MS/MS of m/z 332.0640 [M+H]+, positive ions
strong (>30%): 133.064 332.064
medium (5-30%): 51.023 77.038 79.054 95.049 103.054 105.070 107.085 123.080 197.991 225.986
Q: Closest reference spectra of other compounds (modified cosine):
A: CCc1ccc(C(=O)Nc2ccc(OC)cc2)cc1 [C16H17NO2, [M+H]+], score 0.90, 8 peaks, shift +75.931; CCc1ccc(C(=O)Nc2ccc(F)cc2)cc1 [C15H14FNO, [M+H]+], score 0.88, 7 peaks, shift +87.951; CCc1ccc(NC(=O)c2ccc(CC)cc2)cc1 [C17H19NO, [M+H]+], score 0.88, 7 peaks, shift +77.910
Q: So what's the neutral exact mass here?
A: 331.0572
Q: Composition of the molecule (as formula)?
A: C17H18BrNO
Q: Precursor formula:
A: C17H19BrNO+
Q: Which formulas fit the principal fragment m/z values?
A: 197.991 C8H9BrN+, 133.064 C9H9O+, 105.070 C8H9+
Q: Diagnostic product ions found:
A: 77.038 = phenyl
Q: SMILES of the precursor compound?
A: Cc1cc(C)cc(C(=O)Nc2c(C)cc(Br)cc2C)c1
Q: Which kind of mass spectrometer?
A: Orbitrap ID-X, MSn scans merged into one pseudo-MS2
Q: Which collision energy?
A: NCE 20/40/45/60 merged
